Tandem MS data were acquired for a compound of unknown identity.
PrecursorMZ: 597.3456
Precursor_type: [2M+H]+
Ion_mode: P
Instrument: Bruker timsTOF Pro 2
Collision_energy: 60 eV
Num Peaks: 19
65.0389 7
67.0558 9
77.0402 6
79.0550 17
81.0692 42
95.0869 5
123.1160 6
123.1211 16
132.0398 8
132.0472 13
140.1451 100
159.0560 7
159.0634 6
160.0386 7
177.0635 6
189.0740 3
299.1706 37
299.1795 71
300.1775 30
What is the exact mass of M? 298.1681
Determine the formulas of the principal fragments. 140.1451 C9H18N+, 132.0472 C8H6NO+, 81.0692 C6H9+, 79.0550 C6H7+, 67.0558 C5H7+
Diagnostic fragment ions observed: 77.0402 = phenyl
Which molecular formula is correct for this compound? C18H22N2O2
Calculate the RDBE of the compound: 9
Structural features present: amide, benzene ring
Write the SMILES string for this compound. O=C(Cc1noc2ccccc12)NCCC1CC2CCC1C2
